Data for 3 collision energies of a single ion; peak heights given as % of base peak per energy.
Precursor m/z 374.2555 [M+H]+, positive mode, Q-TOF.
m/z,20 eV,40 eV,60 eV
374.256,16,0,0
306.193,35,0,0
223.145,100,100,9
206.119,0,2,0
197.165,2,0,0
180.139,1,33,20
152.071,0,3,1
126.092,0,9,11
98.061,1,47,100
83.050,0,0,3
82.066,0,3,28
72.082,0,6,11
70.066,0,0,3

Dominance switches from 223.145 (C12H19N2O2+) to 98.061 (C5H8NO+) across the collision energy range.
fragments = 306.193 C15H24N5O2+, 223.145 C12H19N2O2+, 180.139 C11H18NO+, 126.092 C7H12NO+, 98.061 C5H8NO+, 82.066 C5H8N+, 72.082 C4H10N+
formula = C20H31N5O2
smiles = CC(C1CC1)n1cc(NC(=O)N2CCC(CC(=O)N3CCCC3)CC2)cn1
name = N-[1-(1-cyclopropylethyl)-1H-pyrazol-4-yl]-4-[2-oxo-2-(pyrrolidin-1-yl)ethyl]piperidine-1-carboxamide
